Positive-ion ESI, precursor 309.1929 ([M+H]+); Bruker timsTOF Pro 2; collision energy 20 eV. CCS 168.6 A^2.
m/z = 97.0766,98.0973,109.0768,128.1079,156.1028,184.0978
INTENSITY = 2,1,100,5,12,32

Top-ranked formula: C15H24N4O3. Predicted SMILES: COC1CCCCN(CC(=O)NCc2cn(C)nc2C)C1=O.
